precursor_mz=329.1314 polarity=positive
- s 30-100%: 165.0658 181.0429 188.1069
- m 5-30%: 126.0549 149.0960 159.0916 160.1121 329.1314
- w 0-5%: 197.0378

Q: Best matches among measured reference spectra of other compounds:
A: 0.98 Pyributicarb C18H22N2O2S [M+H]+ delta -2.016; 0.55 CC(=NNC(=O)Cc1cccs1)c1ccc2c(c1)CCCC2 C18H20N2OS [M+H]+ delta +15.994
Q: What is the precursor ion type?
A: [M+H]+
Q: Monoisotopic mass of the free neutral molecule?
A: 328.1245
Q: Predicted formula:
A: C18H20N2O2S
Q: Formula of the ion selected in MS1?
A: C18H21N2O2S+
Q: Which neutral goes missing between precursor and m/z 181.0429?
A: C10H12O
Q: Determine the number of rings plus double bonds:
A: 10
Q: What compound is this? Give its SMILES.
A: c12cc(OC(=S)N(C)c3cccc(OC)n3)ccc1CCCC2
Q: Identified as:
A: Liranaftate
Q: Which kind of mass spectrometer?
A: Orbitrap ID-X
Q: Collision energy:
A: NCE 20%
